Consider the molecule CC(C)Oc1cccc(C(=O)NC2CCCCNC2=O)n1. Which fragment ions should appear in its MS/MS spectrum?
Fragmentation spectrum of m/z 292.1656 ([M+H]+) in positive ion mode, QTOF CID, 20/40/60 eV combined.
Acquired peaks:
84.0817(85) C5H10N+,94.0295(15) C5H4NO+,112.0767(3) C6H10NO+,121.0403(7) C6H5N2O+,122.0241(5) C6H4NO2+,139.0508(2) C6H7N2O2+,204.1140(5) C11H14N3O+,205.0999(5) C11H13N2O2+,232.1086(30) C12H14N3O2+,250.1196(100) C12H16N3O3+,292.1664(5) C15H22N3O3+
Collision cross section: 174.8
